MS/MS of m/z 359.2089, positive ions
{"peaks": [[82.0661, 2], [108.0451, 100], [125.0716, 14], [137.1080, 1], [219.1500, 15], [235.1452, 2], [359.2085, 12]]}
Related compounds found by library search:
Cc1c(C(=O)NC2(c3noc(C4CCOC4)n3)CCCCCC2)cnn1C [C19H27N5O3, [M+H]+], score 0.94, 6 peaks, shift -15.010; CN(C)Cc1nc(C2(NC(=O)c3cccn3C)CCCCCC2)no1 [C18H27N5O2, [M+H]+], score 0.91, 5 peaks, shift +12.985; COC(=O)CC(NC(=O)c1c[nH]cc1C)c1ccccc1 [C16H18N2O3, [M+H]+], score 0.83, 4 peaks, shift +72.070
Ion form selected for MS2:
[M+H]+
Suggest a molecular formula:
C19H26N4O3
MS2 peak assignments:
219.1500 C13H19N2O+, 125.0716 C6H9N2O+, 108.0451 C6H6NO+
Elucidated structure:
Cn1ccc(C(=O)NC2(c3noc(C4CCCO4)n3)CCCCCC2)c1
Compound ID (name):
1-methyl-N-{1-[5-(oxolan-2-yl)-1,2,4-oxadiazol-3-yl]cycloheptyl}-1H-pyrrole-3-carboxamide
Which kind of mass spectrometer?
Bruker timsTOF Pro 2
Collision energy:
20 eV
Collision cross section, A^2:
188.5
